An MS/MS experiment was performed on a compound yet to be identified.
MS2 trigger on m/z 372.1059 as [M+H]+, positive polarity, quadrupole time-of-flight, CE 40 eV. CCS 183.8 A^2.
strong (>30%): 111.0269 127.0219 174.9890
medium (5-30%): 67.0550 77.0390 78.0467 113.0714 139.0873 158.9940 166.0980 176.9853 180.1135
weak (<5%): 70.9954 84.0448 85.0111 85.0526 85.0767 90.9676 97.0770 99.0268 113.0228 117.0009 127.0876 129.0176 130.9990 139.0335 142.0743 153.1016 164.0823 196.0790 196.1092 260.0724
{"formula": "C15H21N3O4S2", "smiles": "n1nc(C(C)C)oc1C1CN(S(=O)(=O)c2cc(C)sc2C)CCO1"}
